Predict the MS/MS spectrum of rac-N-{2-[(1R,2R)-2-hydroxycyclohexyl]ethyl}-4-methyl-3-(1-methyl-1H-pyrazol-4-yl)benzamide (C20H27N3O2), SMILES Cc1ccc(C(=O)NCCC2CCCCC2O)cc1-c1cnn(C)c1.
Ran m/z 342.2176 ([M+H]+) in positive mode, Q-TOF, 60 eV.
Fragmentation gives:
103.055:36 115.055:35 117.071:27 127.055:36 130.066:89 143.074:38 144.081:92 154.066:32 155.062:54 156.069:100 171.092:64 199.088:45
CCS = 192.9
